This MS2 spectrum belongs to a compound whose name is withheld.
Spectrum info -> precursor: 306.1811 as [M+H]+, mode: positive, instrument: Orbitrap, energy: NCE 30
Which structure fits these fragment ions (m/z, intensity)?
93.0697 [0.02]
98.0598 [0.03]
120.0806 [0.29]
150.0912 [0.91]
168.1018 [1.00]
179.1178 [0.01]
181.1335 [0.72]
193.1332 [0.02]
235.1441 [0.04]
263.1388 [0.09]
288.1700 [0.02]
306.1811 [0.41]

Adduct [M+H]+ -> M = 306.1811 - 1.0073 = 305.1738 Da
Candidates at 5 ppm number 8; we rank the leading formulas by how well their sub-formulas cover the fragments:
C16H23N3O3 -0.4 ppm, 100%
C10H24N7O2P +3.0 ppm, 97%
C9H20FN9O2 +4.7 ppm, 96%
Highest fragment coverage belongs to C16H23N3O3, which deviates by -0.4 ppm and has RDBE 7.
Product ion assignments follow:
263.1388 C14H19N2O3+, loss of C2H5N
235.1441 C13H19N2O2+, loss of C3H5NO
181.1335 C10H17N2O+, loss of C6H7NO2
150.0912 C9H12NO+, loss of C7H12N2O2
120.0806 C8H10N+, loss of C8H14N2O3
The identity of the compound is COc1c(C)cnc(CN(C)C(=O)C2CC(=O)N(C)C2)c1C, formula C16H23N3O3.
